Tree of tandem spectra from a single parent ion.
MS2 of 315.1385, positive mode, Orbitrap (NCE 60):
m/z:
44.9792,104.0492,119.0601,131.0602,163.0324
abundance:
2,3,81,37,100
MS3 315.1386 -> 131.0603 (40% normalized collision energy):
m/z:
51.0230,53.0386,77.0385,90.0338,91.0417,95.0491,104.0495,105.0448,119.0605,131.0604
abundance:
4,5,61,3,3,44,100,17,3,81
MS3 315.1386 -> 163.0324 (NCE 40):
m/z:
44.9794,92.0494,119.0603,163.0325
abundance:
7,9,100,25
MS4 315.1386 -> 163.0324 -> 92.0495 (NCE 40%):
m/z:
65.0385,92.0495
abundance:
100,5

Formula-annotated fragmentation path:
C15H19N6S+ -(C7H12N4S)-> C8H7N2+
C15H19N6S+ -(C7H12N4)-> C8H7N2S+
Question: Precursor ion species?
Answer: [M+H]+
Question: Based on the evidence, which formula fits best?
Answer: C15H18N6S
Question: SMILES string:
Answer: c1ccc2[nH]c(CSc3nnnn3C3CCCCC3)nc2c1
